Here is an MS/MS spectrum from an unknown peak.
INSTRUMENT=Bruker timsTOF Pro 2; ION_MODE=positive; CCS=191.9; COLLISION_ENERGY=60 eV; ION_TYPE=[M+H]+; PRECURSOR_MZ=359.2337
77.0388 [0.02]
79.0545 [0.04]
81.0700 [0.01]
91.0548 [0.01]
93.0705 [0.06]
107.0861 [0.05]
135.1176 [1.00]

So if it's [M+H]+, the molecule itself is 359.2337 - 1.0073 = 358.2264 Da.
Elemental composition C21H30N2O3 (+2.2 ppm, RDBE 8), picked from 29 formulas within 10 ppm.
Here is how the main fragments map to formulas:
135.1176 C10H15+, loss of C11H16N2O3
107.0861 C8H11+, loss of C13H20N2O3
93.0705 C7H9+, loss of C14H22N2O3
79.0545 C6H7+, loss of C15H24N2O3
Observed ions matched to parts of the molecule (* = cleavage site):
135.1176 *C12CC3CC(CC(C3)C1)C2
The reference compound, C(NC(=O)C12CC3CC(CC(C3)C1)C2)(C(=O)NCc1ccoc1)C(C)C, has the formula C21H30N2O3.
